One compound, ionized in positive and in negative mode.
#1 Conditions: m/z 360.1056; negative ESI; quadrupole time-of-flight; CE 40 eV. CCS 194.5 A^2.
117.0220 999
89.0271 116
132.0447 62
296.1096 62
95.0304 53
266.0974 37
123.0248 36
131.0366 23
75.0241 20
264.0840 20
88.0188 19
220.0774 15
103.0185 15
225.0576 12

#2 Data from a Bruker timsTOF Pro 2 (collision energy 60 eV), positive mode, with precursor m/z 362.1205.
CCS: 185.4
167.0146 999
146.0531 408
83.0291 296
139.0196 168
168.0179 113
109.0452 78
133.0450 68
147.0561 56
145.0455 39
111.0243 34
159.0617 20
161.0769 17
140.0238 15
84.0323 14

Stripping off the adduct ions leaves 361.1129 from 360.1056 as [M-H]-, 361.1132 from 362.1205 as [M+H]+.
Formula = C19H17F2NO4
Fragments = from the [M+H]+ precursor, 146.0531 C10H7F+, 139.0196 C7H4FO2+, 133.0450 C9H6F+, 111.0243 C6H4FO+, 109.0452 C7H6F+
Name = rac-3-fluoro-4-({[(2R,3S)-2-(4-fluorophenyl)oxolan-3-yl]methyl}carbamoyl)benzoic acid
Smiles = c1cc(C(=O)NCC2CCOC2c2ccc(F)cc2)c(F)cc1C(=O)O
